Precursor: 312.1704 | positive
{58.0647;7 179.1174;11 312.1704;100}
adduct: [M]+
formula: C18H22N3O2+
class: Organic acids and derivatives > Carboxylic acids and derivatives > Amino acids, peptides, and analogues
smiles: c1ccccc1NC(=O)C[N+](C)(C)CC(=O)Nc1ccccc1
name: Carcainium
instrument: Orbitrap ID-X
collision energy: NCE 20%
